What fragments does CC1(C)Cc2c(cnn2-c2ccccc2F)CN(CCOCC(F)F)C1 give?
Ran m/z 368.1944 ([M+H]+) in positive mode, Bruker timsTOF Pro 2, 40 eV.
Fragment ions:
mz,intensity,formula
84.0809,3,C5H10N+
124.0571,4,C4H8F2NO+
135.0516,2,
138.0728,2,C5H10F2NO+
148.0560,2,
162.0718,9,
169.0769,3,
172.0566,4,
174.0596,5,
189.0830,100,
203.0986,3,
231.1306,4,
245.1458,8,
368.1941,4,C19H25F3N3O+
Collision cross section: 181.6
